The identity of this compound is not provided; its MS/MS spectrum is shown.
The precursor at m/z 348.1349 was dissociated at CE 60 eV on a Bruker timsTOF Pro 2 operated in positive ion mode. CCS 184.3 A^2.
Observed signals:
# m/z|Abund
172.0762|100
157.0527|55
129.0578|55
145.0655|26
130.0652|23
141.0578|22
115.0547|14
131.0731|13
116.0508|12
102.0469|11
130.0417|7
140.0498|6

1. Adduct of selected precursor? [M+H]+
2. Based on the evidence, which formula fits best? C20H17N3O3
3. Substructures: amide; lactam; methoxy; benzene ring; pyridine
4. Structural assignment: COc1ccc2cc(C(=O)Nc3ccc4c(c3)C(=O)NC4)c(C)nc2c1
5. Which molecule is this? 7-methoxy-2-methyl-N-(3-oxo-2,3-dihydro-1H-isoindol-5-yl)quinoline-3-carboxamide
